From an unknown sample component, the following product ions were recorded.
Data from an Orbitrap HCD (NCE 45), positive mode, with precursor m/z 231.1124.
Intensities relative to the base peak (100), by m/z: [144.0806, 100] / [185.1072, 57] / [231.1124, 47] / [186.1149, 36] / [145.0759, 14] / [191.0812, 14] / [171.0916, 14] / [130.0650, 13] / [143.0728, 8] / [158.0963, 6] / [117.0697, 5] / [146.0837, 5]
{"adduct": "[M+H]+", "neutral_mass": "230.1055", "precursor_ion": "C13H15N2O2+", "fragments": "186.1149 C12H14N2+, 185.1072 C12H13N2+, 171.0916 C11H11N2+", "neutral_losses": "CH2O2 (formic acid (or H2O + CO)) to 185.1072, C2H4O2 (acetic acid) to 171.0916", "formula": "C13H14N2O2", "rdbe": "8", "groups": "carboxylic acid; benzene ring; pyrazole", "smiles": "Cc1cc(C)n(-c2ccc(CC(=O)O)cc2)n1"}
